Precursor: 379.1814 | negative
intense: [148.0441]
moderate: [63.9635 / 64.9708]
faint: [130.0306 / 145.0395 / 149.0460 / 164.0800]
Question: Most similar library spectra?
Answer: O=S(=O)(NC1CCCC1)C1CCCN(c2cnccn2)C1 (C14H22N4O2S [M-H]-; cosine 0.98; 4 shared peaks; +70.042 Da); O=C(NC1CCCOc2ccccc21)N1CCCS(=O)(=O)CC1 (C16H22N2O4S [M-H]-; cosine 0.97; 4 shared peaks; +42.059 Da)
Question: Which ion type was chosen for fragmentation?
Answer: [M-H]-
Question: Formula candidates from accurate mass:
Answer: C18H34ClO4P (+0.9 ppm), C18H28N4O3S (+1.2 ppm), C16H30F2N4S2 (+1.8 ppm), C17H31Cl2FN4 (-6.1 ppm), C18H25FN4O4 (+7.1 ppm); 65 CHNOPSFCl formulas within 10 ppm
Question: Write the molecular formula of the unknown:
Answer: C18H28N4O3S
Question: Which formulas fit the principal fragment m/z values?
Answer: 148.0441 C5H10NO2S-, 64.9708 HO2S-, 63.9635 O2S-
Question: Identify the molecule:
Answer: N-cyclopentyl-1-[2-(dimethylamino)pyridine-3-carbonyl]piperidine-3-sulfonamide
Question: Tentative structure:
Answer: CN(C)c1ncccc1C(=O)N1CCCC(S(=O)(=O)NC2CCCC2)C1
Question: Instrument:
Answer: Bruker timsTOF Pro 2
Question: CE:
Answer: 40 eV
Question: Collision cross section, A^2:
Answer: 189.9
